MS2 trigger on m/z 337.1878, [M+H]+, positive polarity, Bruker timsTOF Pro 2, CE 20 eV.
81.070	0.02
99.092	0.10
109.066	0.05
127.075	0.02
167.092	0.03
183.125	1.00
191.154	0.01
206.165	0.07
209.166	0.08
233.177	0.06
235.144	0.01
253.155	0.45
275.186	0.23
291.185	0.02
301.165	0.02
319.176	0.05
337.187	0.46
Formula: C16H24N4O4. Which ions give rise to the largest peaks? 275.186 C15H23N4O+, 253.155 C13H21N2O3+, 183.125 C8H15N4O+. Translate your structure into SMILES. Cc1nc(CN2CCN(C(=O)C3(C(=O)O)CCCCC3)CC2)no1. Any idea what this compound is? 1-{4-[(5-methyl-1,2,4-oxadiazol-3-yl)methyl]piperazine-1-carbonyl}cyclohexane-1-carboxylic acid.
